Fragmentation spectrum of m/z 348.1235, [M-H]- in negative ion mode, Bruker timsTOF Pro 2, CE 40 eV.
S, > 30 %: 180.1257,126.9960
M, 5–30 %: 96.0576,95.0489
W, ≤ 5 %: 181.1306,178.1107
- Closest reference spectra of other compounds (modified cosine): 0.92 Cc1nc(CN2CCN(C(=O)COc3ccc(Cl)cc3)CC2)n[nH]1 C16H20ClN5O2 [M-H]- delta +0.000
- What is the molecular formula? C16H20ClN5O2
- Which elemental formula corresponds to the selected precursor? C16H19ClN5O2-
- Assign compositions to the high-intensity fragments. 180.1257 C8H14N5-, 126.9960 C6H4ClO-, 96.0576 C4H6N3-, 95.0489 C6H7O-
- Please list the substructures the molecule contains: amide, tertiary amine, benzene ring, piperazine, aryl chloride
- Any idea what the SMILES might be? c1cccc(OCC(=O)N2CCN(Cc3n[nH]c(C)n3)CC2)c1Cl
- Annotated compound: 2-(2-chlorophenoxy)-1-{4-[(5-methyl-1H-1,2,4-triazol-3-yl)methyl]piperazin-1-yl}ethan-1-one
